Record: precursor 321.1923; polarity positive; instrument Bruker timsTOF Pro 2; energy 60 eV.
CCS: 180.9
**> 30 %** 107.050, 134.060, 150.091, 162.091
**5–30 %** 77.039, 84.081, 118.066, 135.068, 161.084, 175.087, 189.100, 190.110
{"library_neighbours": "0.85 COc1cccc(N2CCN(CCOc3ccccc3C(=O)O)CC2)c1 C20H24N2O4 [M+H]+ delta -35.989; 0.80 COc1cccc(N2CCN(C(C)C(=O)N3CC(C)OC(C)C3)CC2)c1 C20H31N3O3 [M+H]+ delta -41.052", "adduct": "[M+H]+", "formula": "C16H24N4O3", "name": "1-{2-[4-(3-methoxyphenyl)piperazin-1-yl]propanoyl}-3-methylurea", "smiles": "CNC(=O)NC(=O)C(C)N1CCN(c2cccc(OC)c2)CC1"}
